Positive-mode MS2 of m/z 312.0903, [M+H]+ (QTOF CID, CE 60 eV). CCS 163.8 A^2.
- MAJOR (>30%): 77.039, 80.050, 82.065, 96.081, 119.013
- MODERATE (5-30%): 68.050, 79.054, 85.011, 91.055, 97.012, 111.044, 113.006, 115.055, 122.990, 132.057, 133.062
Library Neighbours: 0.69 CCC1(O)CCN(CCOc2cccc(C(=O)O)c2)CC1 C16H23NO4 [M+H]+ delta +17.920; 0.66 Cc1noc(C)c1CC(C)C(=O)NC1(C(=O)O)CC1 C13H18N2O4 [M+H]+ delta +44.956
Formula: C14H17NO5S
Fragments: 119.013 C7H3O2+, 96.081 C6H10N+, 82.065 C5H8N+, 80.050 C5H6N+, 77.039 C6H5+
Rdbe: 7
Smiles: C(C=C)N(C1CC1)S(=O)(=O)c1ccc(C(=O)O)cc1OC
